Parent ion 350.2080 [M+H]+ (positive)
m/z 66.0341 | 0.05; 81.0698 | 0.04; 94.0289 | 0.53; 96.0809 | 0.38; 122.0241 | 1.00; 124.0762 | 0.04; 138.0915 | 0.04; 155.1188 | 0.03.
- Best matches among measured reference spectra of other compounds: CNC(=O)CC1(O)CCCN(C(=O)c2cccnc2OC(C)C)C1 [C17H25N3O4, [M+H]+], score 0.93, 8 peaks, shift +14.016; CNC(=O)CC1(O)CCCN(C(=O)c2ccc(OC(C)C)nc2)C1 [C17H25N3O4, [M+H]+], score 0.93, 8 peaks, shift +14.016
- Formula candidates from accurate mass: C18H27N3O4 (+1.6 ppm), C11H24F5N7 (-1.8 ppm), C18H30ClF2NO (+6.7 ppm), C16H26F3N3O2 (+8.6 ppm); 29 CHNOPSFCl formulas within 10 ppm
- Based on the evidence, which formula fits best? C18H27N3O4
- Inferred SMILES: CNC(=O)CC1(O)CCCN(C(=O)c2cccnc2OCC(C)C)C1
- Annotated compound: 2-{3-hydroxy-1-[2-(2-methylpropoxy)pyridine-3-carbonyl]piperidin-3-yl}-N-methylacetamide
- Instrument: Bruker timsTOF Pro 2
- Which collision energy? 60 eV
- CCS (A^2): 182.3
